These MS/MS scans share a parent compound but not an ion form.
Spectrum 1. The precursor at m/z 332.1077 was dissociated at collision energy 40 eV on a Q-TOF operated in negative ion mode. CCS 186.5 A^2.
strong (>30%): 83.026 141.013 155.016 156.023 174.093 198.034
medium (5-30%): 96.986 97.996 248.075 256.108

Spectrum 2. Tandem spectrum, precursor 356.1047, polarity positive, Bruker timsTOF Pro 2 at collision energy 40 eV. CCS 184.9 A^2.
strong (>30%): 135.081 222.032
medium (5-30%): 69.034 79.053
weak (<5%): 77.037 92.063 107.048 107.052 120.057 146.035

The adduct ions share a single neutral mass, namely 333.1150 from 332.1077 as [M-H]-; 333.1155 from 356.1047 as [M+Na]+.
1. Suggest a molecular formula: C16H19N3O3S
2. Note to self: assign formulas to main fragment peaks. from the [M-H]- precursor, 198.034 C7H8N3O2S-; 174.093 C11H12NO-; 156.023 C5H6N3OS-; 141.013 C5H5N2OS-; 96.986 C3HN2S-
3. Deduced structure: CC(=O)Nc1nc(C(=O)N(C)Cc2ccc(C3CC3C)o2)cs1
